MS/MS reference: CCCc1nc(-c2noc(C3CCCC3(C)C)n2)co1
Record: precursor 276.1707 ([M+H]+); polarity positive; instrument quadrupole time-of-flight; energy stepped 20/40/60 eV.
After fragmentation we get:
[69.071,2.3%] [C5H9+]; [97.102,100.0%] [C7H13+]; [125.097,16.9%]; [152.083,5.9%] [C7H10N3O+]; [276.171,93.9%] [C15H22N3O2+]
CCS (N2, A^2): 173.1
